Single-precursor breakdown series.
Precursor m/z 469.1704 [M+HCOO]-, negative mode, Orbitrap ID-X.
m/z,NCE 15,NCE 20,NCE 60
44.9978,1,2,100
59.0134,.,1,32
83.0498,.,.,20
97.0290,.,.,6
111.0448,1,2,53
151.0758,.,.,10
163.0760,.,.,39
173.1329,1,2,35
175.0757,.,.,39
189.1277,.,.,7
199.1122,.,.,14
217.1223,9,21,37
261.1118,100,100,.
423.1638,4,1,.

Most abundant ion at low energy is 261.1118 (C15H17O4-); at high energy it is 44.9978 (CHO2-).
Q: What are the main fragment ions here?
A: 261.1118 C15H17O4-, 217.1223 C14H17O2-, 199.1122 C14H15O-, 173.1329 C13H17-, 111.0448 C6H7O2-, 83.0498 C5H7O-, 59.0134 C2H3O2-, 44.9978 CHO2-
Q: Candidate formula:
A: C21H28O9
Q: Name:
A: Ainsliaside B
Q: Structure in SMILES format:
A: C=C1C(=O)OC2C=C(C)CCC=C(C(=O)OC3OC(CO)C(O)C(O)C3O)CCC12
Q: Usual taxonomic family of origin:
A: Asteraceae
